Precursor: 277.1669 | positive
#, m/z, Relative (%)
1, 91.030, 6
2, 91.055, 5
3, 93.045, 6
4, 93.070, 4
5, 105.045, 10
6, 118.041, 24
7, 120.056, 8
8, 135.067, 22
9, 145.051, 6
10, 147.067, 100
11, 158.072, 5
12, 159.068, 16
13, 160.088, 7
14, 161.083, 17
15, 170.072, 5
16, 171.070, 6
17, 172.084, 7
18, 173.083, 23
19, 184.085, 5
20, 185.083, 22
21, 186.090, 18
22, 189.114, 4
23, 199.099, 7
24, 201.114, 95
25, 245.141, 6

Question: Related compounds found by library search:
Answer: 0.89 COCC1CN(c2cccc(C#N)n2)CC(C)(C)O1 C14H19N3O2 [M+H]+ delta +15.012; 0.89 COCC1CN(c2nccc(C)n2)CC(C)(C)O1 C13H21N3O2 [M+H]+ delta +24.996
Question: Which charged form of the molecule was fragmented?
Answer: [M+H]+
Question: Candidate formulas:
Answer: C12H25N2O3P (-2.4 ppm), C13H25ClN2O2 (-3.0 ppm), C14H20N4O2 (+3.6 ppm), C11H24N4O2S (-8.6 ppm); 10 CHNOPSFCl formulas within 10 ppm
Question: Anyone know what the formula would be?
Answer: C14H20N4O2
Question: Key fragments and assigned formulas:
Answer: 201.114 C11H13N4+; 147.067 C7H7N4+; 118.041 C6H4N3+
Question: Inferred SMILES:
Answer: COCC1CN(c2nc(C)cc(C#N)n2)CC(C)(C)O1
Question: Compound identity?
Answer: 2-[6-(methoxymethyl)-2,2-dimethylmorpholin-4-yl]-6-methylpyrimidine-4-carbonitrile
Question: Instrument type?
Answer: Bruker timsTOF Pro 2
Question: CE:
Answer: 40 eV
Question: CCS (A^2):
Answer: 164.1
